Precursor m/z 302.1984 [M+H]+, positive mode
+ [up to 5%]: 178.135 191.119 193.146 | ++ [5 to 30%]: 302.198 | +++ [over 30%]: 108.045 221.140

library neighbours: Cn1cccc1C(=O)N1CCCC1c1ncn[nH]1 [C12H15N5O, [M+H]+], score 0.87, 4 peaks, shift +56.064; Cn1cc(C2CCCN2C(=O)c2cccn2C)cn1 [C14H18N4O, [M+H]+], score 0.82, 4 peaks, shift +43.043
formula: C16H23N5O
fragments: 221.140 C11H17N4O+, 108.045 C6H6NO+
rdbe: 8
name: 1-(1-methyl-1H-pyrrole-2-carbonyl)-2-[5-(propan-2-yl)-1H-1,2,4-triazol-3-yl]piperidine
smiles: CC(C)c1nc(C2CCCCN2C(=O)c2cccn2C)n[nH]1
instrument: Bruker timsTOF Pro 2
collision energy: 20 eV
ccs: 172.0
